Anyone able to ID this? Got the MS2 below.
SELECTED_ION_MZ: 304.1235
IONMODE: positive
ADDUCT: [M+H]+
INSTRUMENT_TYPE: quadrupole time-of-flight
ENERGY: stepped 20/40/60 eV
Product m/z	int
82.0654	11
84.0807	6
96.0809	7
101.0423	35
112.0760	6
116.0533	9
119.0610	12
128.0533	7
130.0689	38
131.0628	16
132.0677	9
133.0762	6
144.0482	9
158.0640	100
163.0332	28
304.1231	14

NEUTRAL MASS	303.1154
FORMULA	C14H17N5OS
RDBE	9
GROUPS	lactam, thioether, benzene ring
SMILES	C(SC1CCCCNC1=O)c1nnnn1-c1ccccc1
NAME	3-{[(1-phenyl-1H-1,2,3,4-tetrazol-5-yl)methyl]sulfanyl}azepan-2-one
